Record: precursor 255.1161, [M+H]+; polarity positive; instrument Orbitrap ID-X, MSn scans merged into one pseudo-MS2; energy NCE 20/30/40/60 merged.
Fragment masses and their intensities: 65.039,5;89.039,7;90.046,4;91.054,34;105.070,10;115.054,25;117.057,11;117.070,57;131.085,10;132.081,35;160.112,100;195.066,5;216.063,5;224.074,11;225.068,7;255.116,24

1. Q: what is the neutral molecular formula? C12H18N2O2S
2. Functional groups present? sulfonamide, benzene ring
3. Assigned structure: c1cccc2c1CCCN(S(=O)(=O)NC)CC2
